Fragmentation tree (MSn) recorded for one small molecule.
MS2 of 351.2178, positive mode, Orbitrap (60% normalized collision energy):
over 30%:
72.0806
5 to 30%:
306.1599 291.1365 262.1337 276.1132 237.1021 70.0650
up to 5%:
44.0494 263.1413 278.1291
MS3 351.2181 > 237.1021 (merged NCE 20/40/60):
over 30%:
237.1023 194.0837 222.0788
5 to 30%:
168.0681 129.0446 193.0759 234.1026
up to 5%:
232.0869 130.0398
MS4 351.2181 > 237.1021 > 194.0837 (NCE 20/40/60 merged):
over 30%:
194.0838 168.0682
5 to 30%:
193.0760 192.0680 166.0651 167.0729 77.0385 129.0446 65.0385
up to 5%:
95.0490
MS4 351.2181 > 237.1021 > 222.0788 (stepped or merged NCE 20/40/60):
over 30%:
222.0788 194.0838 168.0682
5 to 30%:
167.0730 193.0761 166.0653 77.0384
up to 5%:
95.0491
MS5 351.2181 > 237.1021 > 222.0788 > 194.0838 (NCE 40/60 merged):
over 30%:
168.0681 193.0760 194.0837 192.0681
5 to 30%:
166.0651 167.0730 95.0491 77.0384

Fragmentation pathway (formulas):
C21H27N4O+ -(C6H14N2)-> C15H13N2O+ -(C2H3O)-> C13H10N2+
C21H27N4O+ -(C6H14N2)-> C15H13N2O+ -(CH3)-> C14H10N2O+ -(CO)-> C13H10N2+
Q: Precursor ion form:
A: [M+H]+
Q: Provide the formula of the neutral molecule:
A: C21H26N4O
Q: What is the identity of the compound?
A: N-[2-(DIMETHYLAMINO)ETHYL]-N-ETHYL-2-(4-METHOXYPHENYL)QUINAZOLIN-4-AMINE
Q: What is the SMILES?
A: CCN(CCN(C)C)c1nc(-c2ccc(OC)cc2)nc2ccccc12
